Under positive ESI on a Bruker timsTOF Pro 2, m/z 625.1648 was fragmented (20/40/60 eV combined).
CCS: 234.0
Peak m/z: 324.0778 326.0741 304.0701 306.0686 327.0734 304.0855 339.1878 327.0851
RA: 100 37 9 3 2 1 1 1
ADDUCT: [2M+Na]+
FORMULA: C14H17ClFNO3
